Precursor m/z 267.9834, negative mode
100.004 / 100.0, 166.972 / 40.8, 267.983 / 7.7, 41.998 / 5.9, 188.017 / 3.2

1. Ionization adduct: [M-H]-
2. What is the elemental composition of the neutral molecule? C11H8ClNO3S
3. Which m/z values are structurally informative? 41.998 = cyanate
4. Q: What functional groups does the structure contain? carboxylic acid, amide, benzene ring, thiophene, aryl chloride
5. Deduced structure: O=C(O)CNC(=O)c1sc2ccccc2c1Cl
6. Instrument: Orbitrap ID-X
7. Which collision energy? 20% (normalized)
